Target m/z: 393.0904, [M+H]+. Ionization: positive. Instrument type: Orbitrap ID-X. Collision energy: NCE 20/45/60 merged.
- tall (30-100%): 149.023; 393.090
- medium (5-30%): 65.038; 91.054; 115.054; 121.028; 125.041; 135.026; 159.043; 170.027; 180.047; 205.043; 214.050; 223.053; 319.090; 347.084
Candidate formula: C21H16N2O4S
Predicted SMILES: O=C(O)c1cccc(-c2ccc(-c3nc4sc5c(c4c(=O)[nH]3)CCCC5)o2)c1
